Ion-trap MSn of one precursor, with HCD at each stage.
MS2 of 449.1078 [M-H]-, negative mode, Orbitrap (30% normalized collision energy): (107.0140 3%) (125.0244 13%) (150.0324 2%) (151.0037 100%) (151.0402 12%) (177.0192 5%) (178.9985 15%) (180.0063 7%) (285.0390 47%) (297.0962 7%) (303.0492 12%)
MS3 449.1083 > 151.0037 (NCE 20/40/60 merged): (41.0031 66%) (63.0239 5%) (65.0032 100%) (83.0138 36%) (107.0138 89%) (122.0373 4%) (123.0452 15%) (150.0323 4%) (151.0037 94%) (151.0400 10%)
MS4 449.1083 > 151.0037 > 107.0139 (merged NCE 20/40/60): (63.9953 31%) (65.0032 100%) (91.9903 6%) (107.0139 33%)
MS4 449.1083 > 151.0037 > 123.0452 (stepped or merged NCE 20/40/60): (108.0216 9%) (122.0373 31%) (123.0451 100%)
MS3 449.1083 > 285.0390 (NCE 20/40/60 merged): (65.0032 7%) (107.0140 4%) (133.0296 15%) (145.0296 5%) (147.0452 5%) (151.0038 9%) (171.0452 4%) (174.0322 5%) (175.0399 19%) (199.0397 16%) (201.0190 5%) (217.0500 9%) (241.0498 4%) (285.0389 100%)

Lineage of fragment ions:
C21H21O11- -(C14H18O7)-> C7H3O4- -(CO2)-> C6H3O2-
C21H21O11- -(C6H12O5)-> C15H9O6-
Formula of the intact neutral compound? C21H22O11. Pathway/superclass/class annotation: Shikimates and Phenylpropanoids; Flavonoids. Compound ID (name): Astilbin. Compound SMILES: CC1OC(OC2C(=O)c3c(O)cc(O)cc3OC2c2ccc(O)c(O)c2)C(O)C(O)C1O. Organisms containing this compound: Smilax glabra, Vitis vinifera, Hypericum perforatum, Engelhardia roxburghiana, among others.
